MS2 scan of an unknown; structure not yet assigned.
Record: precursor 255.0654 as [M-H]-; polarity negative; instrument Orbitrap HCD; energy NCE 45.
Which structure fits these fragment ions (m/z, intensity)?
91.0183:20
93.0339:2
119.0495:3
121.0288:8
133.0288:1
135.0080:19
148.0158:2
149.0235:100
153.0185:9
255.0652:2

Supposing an [M-H]- ion, M works out to 255.0654 + 1.0073 = 256.0727 Da.
5 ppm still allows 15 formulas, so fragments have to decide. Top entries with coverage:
C9H13N4O3P +0.6 ppm, 94%
C8H9FN6O3 +2.6 ppm, 94%
C13H14F2OS -2.6 ppm, 94%
C15H12O4 -3.4 ppm, 100%
C15H12O4 (-3.4 ppm, RDBE 10) gives the best fit to the product ions.
Fragment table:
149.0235 C8H5O3-, loss of C7H6O
135.0080 C7H3O3-, loss of C8H8O
121.0288 C7H5O2-, loss of C8H6O2
91.0183 C6H3O-, loss of C9H8O3
Putative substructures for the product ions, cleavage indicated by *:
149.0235 *COc1cc(O)ccc1C(*)=O
135.0080 *Oc1cc(O)ccc1C(*)=O
91.0183 *c1ccc(O)cc1
Everything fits s-dihydrodaidzein, C15H12O4, SMILES O=C1c2ccc(O)cc2OCC1c1ccc(O)cc1.
Q: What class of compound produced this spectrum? Isoflavonoids / Isoflavans
Family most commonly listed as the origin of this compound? Fabaceae
